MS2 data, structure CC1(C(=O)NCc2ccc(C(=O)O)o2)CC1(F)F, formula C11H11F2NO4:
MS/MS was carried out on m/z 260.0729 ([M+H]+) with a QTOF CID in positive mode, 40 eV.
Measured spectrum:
[69.0338, 11] = C4H5O+, [71.0296, 7] = C4H4F+, [79.0185, 59], [81.0335, 3] = C5H5O+, [91.0363, 32] = C4H5F2+, [95.0134, 3], [97.0290, 52] = C5H5O2+, [99.0249, 3], [100.0563, 2] = C5H7FN+, [119.0298, 4] = C5H5F2O+, [125.0239, 100] = C6H5O3+, [128.0514, 4], [192.0652, 4] = C10H10NO3+, [194.0637, 2]
